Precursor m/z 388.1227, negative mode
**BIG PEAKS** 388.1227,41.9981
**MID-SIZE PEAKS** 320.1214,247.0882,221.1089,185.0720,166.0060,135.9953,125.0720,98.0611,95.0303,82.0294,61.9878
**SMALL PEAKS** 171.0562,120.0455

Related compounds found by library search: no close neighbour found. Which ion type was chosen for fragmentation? [M-H]-. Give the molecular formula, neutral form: C20H21ClFN3O2. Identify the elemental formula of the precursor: C20H20ClFN3O2-. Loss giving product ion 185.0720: C9H11ClFNO. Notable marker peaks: 41.9981 = cyanate. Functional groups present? lactam, urea, benzene ring, aryl fluoride, aryl chloride. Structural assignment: O=C(NCc1ccc(Cl)cc1)NCC1CC(=O)N(Cc2ccc(F)cc2)C1. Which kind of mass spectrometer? Orbitrap ID-X, MSn scans merged into one pseudo-MS2. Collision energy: merged NCE 20/30/40/60.
